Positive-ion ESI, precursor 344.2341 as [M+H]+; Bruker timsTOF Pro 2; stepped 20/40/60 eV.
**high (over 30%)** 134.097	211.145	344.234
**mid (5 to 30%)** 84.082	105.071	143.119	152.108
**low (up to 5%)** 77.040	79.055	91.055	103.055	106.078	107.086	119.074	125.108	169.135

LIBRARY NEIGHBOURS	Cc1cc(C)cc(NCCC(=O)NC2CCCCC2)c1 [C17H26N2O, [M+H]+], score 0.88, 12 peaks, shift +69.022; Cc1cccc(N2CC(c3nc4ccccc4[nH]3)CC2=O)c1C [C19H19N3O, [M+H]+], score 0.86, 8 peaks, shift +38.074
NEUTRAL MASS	343.2260
FORMULA	C20H29N3O2
GROUPS	amide; aniline nitrogen; benzene ring; piperidine
SMILES	Cc1cc(C)cc(NCCC(=O)NC2CCN(C(=O)C3CC3)CC2)c1
